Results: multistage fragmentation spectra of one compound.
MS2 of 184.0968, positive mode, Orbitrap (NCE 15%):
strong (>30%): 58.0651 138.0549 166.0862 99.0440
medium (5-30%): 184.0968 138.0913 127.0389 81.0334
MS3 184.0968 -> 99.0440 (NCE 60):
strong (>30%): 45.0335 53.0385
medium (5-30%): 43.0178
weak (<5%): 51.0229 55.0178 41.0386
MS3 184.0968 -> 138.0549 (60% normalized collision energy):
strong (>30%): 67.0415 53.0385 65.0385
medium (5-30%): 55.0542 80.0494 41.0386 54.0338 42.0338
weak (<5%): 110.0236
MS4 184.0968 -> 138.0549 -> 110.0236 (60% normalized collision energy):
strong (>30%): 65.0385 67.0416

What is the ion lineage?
C9H14NO3+ -(C4H7NO)-> C5H7O2+
C9H14NO3+ -(C2H6O)-> C7H8NO2+ -(C2H4)-> C5H4NO2+
1. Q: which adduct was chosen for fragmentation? [M+H]+
2. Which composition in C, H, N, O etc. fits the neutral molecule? C9H13NO3
3. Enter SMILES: O=C(O)C1(C(=O)NC2CC2)CCC1
